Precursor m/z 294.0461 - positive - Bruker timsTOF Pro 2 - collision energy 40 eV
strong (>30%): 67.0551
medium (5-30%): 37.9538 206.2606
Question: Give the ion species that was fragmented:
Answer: [M+H]+
Question: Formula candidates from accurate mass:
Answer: C12H14Cl2FNO2 (+0.9 ppm), C10H15NO5S2 (-1.2 ppm), C11H14ClFNO3P (+1.5 ppm), C6H17ClN3O4PS (+7.6 ppm); 51 CHNOPSFCl formulas within 10 ppm
Question: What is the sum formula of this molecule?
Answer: C10H15NO5S2
Question: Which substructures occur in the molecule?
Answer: carboxylic acid, methoxy, sulfonamide, thiophene
Question: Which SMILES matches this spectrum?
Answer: COCC(NS(=O)(=O)c1cc(C)c(C)s1)C(=O)O
Question: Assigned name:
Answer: 2-(4,5-dimethylthiophene-2-sulfonamido)-3-methoxypropanoic acid
